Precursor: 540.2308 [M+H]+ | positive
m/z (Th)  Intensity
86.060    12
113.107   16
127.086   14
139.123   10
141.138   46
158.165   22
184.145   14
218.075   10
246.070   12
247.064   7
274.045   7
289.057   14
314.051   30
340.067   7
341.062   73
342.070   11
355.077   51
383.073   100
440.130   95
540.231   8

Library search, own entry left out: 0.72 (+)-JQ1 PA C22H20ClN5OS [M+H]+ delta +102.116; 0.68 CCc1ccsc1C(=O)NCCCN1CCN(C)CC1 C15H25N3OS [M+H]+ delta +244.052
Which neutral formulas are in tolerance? C27H34ClN7OS (+0.2 ppm), C23H35FN7O3PS (-1.6 ppm), C25H33N9OS2 (-2.6 ppm); 183 CHNOPSFCl formulas within 5 ppm
MolecularFormula: C27H34ClN7OS
Calculated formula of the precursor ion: C27H35ClN7OS+
What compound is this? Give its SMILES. Cc1sc2c(c1C)C(c1ccc(Cl)cc1)=NC(CC(=O)NCCCN1CCN(C)CC1)c1nnc(C)n1-2
Assigned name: JQ-35, (S)-
MS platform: Orbitrap ID-X
Collision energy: 45% (normalized)
